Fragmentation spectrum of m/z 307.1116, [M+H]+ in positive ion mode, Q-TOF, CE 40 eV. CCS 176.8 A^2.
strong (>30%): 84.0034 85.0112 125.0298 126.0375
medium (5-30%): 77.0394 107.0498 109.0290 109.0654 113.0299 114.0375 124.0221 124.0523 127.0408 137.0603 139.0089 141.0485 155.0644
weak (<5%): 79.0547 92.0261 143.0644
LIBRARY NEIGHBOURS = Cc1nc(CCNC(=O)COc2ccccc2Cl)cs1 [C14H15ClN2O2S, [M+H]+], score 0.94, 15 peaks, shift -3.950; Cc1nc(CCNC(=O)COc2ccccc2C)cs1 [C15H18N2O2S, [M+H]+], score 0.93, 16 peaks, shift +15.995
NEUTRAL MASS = 306.1038
FORMULA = C15H18N2O3S
FRAGMENTS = 126.0375 C6H8NS+, 125.0298 C6H7NS+, 114.0375 C5H8NS+
NAME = 2-(4-methoxyphenoxy)-N-[2-(2-methyl-1,3-thiazol-4-yl)ethyl]acetamide
SMILES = COc1ccc(OCC(=O)NCCc2csc(C)n2)cc1
